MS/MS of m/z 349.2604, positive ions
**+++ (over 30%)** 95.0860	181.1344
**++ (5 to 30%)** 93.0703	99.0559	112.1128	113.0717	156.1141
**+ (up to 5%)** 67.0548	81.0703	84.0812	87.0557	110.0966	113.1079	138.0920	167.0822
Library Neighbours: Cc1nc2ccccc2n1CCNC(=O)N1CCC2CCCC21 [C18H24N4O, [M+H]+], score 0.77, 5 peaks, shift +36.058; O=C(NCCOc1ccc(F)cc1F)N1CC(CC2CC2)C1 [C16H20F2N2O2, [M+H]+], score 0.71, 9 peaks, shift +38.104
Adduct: [M+H]+
Candidate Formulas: C19H32N4O2 (+1.7 ppm), C17H37N2O3P (-3.0 ppm), C18H36O6 (+5.6 ppm), C14H30F2N8 (-8.7 ppm); 15 CHNOPSFCl formulas within 10 ppm
Formula: C19H32N4O2
Smiles: O=C(NCCN1CCN(C(=O)C2CCC2)CC1)N1CC2CCCC2C1
Name: N-[2-(4-cyclobutanecarbonylpiperazin-1-yl)ethyl]-octahydrocyclopenta[c]pyrrole-2-carboxamide
Instrument: Bruker timsTOF Pro 2
Collision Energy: 60 eV
Ccs: 196.1
